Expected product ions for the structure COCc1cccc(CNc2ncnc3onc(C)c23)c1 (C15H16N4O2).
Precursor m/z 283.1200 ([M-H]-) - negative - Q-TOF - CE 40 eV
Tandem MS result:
#peak_mz,I(rel),ion
93.020,0.02,
119.025,0.02,C6H3N2O-
147.032,0.15,C6H3N4O-
148.039,1.00,
161.048,0.08,C7H5N4O-
237.080,0.07,C13H9N4O-
Collision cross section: 192.2
